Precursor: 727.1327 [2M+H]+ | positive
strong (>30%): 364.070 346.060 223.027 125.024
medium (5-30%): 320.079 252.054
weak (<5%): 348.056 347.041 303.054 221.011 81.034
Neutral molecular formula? C16H14ClN3O5. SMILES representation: O=C(NCc1ccc(C(=O)O)o1)c1ccc(Cl)c(N2CCNC2=O)c1. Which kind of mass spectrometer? Bruker timsTOF Pro 2. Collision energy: 40 eV. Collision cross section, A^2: 241.9.
